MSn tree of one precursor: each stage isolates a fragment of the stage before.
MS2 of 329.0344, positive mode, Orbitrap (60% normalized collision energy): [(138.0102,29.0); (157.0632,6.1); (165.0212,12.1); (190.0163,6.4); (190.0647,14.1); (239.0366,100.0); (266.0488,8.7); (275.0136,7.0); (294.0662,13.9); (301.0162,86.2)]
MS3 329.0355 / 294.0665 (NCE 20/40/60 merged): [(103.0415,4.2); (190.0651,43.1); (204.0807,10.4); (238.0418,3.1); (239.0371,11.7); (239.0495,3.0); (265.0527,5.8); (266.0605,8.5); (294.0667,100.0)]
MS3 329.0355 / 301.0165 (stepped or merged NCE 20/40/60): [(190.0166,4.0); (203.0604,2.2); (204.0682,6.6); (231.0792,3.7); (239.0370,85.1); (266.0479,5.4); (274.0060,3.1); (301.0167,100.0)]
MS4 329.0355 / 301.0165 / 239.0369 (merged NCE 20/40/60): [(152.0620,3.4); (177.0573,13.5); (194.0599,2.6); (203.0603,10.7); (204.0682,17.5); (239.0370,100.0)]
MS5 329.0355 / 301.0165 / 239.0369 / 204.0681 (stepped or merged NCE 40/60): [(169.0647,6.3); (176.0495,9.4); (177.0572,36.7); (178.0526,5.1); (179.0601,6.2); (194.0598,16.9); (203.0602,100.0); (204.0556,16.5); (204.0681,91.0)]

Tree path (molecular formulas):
C16H11Cl2N4+, minus Cl gives C16H11ClN4+
C16H11Cl2N4+, minus CH2N gives C15H9Cl2N3+
1. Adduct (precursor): [M+H]+
2. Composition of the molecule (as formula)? C16H10Cl2N4
3. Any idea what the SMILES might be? Clc1ccc2c(c1)C(c1ccccc1Cl)=NCc1nncn1-2
4. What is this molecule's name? 1-Desmethyl Triazolam
